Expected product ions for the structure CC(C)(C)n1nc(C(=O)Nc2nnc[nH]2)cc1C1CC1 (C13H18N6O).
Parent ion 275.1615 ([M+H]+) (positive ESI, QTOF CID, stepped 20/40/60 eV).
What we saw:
FAINT [below 5%]: [85.051 [C2H5N4+], 201.089 [C9H9N6+], 275.162 [C13H19N6O+]]
MODERATE [5-30%]: [77.039, 191.118 [C11H15N2O+]]
INTENSE [above 30% of base peak]: [135.056 [C7H7N2O+], 219.100 [C9H11N6O+]]
CCS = 169.0
